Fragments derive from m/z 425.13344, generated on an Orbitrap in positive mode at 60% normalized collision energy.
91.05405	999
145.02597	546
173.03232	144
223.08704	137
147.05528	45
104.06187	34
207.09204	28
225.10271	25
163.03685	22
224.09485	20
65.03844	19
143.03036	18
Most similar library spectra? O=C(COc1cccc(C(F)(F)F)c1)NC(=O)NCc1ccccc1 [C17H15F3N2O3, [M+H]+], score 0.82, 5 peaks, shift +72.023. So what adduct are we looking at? [M+H]+. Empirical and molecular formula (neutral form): C21H15F3N6O. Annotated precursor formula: C21H16F3N6O+. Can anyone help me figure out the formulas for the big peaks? 145.02597 C7H4F3+; 91.05405 C7H7+. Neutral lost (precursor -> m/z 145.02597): C14H12N6O. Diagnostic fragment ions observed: 91.05405 = benzyl/tropylium. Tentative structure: O=C(c1nnn(-c2ccc(C(F)(F)F)cc2)n1)N(Cc1ccccc1)c1ccccn1.
